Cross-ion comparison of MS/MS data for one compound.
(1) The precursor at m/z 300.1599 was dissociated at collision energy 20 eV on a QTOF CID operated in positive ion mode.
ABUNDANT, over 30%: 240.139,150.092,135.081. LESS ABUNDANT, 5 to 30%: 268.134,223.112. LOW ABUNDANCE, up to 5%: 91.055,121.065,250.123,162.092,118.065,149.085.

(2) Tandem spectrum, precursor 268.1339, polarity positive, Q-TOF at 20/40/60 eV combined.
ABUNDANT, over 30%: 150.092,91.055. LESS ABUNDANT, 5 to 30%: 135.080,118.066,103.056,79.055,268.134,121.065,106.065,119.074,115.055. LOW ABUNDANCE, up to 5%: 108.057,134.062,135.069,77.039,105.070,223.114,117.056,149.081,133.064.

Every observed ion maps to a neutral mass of 299.1526 from 300.1599 as [M+H]+, 299.1528 from 268.1339 as [M+H-CH3OH]+.
- Molecular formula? C18H21NO3
- Interpreted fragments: from the [M+H]+ precursor, 268.134 C17H18NO2+; 240.139 C16H18NO+; 223.112 C16H15O+; 150.092 C9H12NO+; 135.081 C9H11O+
- What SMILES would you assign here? COc1ccc(CCNC(=O)C(OC)c2ccccc2)cc1
- What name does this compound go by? 2-methoxy-N-[2-(4-methoxyphenyl)ethyl]-2-phenylacetamide
